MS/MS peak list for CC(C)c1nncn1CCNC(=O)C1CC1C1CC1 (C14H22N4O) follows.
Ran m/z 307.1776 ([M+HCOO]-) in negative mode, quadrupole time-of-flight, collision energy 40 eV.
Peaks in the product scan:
peak_list = {94.040: 9, 95.048: 10, 110.071: 100}
Collision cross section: 251.8
